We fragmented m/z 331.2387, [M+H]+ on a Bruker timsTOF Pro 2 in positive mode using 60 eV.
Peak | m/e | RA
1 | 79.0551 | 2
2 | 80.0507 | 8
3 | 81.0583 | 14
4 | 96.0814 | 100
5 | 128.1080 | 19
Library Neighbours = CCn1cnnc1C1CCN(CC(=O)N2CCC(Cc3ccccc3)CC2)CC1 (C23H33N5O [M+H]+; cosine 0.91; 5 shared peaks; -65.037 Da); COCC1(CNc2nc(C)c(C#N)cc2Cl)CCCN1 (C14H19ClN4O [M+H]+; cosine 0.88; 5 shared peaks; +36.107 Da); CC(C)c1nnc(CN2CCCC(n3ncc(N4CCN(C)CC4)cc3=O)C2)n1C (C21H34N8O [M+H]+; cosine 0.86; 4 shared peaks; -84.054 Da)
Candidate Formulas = C17H31FN2O3 (-1.4 ppm), C20H30N2O2 (+2.1 ppm), C19H35ClO2 (-3.4 ppm), C17H31F5 (-9.6 ppm); 13 CHNOPSFCl formulas within 10 ppm
Formula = C20H30N2O2
Fragments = 128.1080 C7H14NO+, 96.0814 C6H10N+, 81.0583 C5H7N+, 80.0507 C5H6N+
Smiles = COC1CN(C)C(C)(C(=O)N2CCC(Cc3ccccc3)CC2)C1
